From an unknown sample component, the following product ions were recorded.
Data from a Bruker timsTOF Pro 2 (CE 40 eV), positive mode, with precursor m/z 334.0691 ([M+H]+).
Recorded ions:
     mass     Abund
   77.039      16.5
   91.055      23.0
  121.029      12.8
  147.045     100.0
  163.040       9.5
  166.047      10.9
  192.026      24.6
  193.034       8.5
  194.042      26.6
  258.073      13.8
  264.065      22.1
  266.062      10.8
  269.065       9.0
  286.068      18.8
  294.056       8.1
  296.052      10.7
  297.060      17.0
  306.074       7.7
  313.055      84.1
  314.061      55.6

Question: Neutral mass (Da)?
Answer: 333.0613
Question: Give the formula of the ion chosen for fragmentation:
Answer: C17H11F3NO3+
Question: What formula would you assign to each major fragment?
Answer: 314.061 C17H10F2NO3+; 313.055 C17H9F2NO3+; 297.060 C17H9F2NO2+; 286.068 C16H10F2NO2+; 264.065 C16H10NO3+
Question: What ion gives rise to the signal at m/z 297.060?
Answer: C17H9F2NO2+
Question: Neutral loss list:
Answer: FH (hydrogen fluoride) to 314.061
Question: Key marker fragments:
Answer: 77.039 = phenyl
Question: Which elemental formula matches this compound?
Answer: C17H10F3NO3
Question: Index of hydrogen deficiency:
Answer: 12
Question: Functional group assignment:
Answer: amide; benzene ring; trifluoromethyl
Question: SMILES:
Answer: O=C(Nc1cccc(C(F)(F)F)c1)c1cc(=O)c2ccccc2o1
